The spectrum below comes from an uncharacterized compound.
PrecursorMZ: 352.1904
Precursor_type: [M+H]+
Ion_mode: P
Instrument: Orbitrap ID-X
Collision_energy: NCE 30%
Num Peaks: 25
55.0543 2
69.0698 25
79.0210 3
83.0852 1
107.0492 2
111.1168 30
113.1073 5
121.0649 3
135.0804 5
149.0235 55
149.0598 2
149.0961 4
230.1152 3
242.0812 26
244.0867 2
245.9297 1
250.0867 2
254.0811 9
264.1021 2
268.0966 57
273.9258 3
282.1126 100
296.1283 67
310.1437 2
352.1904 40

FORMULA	C22H25NO3
SMILES	CC1(C)CCC(C)(C)c2cc(NC(=O)c3ccc(C(=O)O)cc3)ccc21
NAME	Tamibarotene
